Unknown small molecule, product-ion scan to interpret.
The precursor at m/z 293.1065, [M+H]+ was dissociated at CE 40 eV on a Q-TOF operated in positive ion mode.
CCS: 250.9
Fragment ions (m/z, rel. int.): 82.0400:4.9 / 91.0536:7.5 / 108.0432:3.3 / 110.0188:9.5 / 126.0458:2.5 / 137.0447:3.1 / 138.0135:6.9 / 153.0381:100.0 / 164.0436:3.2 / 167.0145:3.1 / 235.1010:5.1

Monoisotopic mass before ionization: 292.0994. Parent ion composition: C13H17N4O2S+. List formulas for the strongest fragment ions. 235.1010 C11H15N4S+, 153.0381 C8H9OS+, 137.0447 C5H5N4O+, 110.0188 C6H6S+, 82.0400 C3H4N3+. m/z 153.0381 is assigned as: C8H9OS+. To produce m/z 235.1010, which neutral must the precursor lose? C2H2O2. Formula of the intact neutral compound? C13H16N4O2S. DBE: 8. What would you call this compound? N-[1-(carbamoylmethyl)-1H-pyrazol-4-yl]-5-ethyl-4-methylthiophene-2-carboxamide. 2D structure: CCc1sc(C(=O)Nc2cnn(CC(N)=O)c2)cc1C.
